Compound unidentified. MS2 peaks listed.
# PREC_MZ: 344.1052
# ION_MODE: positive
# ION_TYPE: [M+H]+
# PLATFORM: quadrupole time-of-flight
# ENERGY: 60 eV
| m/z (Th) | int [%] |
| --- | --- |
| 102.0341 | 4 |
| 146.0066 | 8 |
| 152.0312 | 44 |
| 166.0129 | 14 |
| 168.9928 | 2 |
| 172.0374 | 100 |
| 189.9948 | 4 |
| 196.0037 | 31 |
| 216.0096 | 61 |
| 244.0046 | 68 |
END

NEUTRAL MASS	343.0966
FRAGMENTS	244.0046 C10H5F3NOS+; 216.0096 C9H5F3NS+
FORMULA	C15H16F3N3OS
NAME	1-{1-[3-methyl-6-(trifluoromethyl)thieno[2,3-b]pyridine-2-carbonyl]pyrrolidin-3-yl}methanamine
SMILES	Cc1c(C(=O)N2CCC(CN)C2)sc2nc(C(F)(F)F)ccc12
